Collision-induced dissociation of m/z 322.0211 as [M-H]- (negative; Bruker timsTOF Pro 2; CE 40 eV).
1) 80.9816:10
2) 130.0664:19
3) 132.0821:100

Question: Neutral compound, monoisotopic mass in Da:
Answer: 323.0286
Question: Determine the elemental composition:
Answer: C14H13NO4S2
Question: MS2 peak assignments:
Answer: 132.0821 C9H10N-; 130.0664 C9H8N-; 80.9816 C4HS-
Question: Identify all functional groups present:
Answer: carboxylic acid, aniline nitrogen, sulfonamide, benzene ring, thiophene
Question: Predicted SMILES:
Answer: CC1CN(S(=O)(=O)c2cc(C(=O)O)cs2)c2ccccc21
